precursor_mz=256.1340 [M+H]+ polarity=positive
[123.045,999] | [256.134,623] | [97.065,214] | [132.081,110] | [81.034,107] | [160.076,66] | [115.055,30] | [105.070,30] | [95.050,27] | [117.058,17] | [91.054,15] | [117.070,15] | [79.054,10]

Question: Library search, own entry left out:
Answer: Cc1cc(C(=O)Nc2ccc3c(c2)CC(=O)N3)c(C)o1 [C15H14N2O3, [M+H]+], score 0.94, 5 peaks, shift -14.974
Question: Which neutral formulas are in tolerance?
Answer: C10H23Cl2N3 (-0.7 ppm), C16H17NO2 (+3.1 ppm), C9H14FN7O (+9.2 ppm); 15 CHNOPSFCl formulas within 10 ppm
Question: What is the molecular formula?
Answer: C16H17NO2
Question: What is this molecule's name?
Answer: N-(2,3-dihydro-1H-inden-5-yl)-2,5-dimethylfuran-3-carboxamide
Question: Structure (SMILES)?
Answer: Cc1cc(C(=O)Nc2ccc3c(c2)CCC3)c(C)o1
Question: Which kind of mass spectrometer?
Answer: Bruker timsTOF Pro 2
Question: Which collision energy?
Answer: stepped 20/40/60 eV
Question: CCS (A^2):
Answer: 163.1
